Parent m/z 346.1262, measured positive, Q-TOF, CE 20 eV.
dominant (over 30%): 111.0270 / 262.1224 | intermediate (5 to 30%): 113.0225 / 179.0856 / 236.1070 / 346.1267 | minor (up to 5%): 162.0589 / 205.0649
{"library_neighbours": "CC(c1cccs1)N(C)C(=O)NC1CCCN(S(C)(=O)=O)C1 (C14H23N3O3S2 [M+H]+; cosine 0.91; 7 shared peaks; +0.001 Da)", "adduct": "[M+H]+", "neutral_mass": "345.1181", "candidate_formulas": "C22H19NOS (+0.5 ppm), C14H23N3O3S2 (+2.4 ppm), C11H25ClN3O5P (-9.0 ppm); 67 CHNOPSFCl formulas within 10 ppm", "formula": "C14H23N3O3S2", "precursor_ion": "C14H24N3O3S2+", "rdbe": "5", "name": "1-(1-methanesulfonylpiperidin-4-yl)-3-methyl-3-[1-(thiophen-2-yl)ethyl]urea", "smiles": "CC(c1cccs1)N(C)C(=O)NC1CCN(S(C)(=O)=O)CC1"}
